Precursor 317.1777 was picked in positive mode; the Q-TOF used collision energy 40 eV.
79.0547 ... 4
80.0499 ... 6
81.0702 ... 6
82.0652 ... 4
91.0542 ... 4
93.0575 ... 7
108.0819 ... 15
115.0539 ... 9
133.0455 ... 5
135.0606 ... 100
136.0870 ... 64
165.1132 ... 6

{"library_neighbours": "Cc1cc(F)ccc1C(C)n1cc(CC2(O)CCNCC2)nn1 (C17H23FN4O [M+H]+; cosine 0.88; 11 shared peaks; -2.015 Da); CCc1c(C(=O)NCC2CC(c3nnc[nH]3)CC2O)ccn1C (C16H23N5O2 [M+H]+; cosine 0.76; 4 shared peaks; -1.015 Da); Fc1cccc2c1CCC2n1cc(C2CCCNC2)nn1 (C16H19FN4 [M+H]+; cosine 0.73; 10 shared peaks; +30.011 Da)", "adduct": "[M+H]+", "formula": "C17H21FN4O", "smiles": "OC1(Cc2cn(C3CCc4c(F)cccc43)nn2)CCNCC1", "name": "4-({1-[(1S)-4-fluoro-2,3-dihydro-1H-inden-1-yl]-1H-1,2,3-triazol-4-yl}methyl)piperidin-4-ol"}
